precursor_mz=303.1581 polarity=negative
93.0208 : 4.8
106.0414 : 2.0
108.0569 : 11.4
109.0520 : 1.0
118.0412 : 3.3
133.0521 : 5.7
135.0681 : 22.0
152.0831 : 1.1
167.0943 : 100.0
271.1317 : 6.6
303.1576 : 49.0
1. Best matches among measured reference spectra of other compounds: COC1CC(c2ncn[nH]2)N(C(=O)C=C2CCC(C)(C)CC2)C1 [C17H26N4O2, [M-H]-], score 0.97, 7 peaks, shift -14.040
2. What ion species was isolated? [M-H]-
3. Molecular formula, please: C14H20N6O2
4. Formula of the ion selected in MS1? C14H19N6O2-
5. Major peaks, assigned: 271.1317 C13H15N6O-, 167.0943 C7H11N4O-, 135.0681 C6H7N4-, 133.0521 C6H5N4-, 118.0412 C6H4N3-, 108.0569 C5H6N3-, 93.0208 C3HN4-
6. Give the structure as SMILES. COC1CC(c2ncn[nH]2)N(C(=O)Cn2nc(C)cc2C)C1
7. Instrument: Bruker timsTOF Pro 2
8. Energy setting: 20/40/60 eV combined
9. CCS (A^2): 174.8
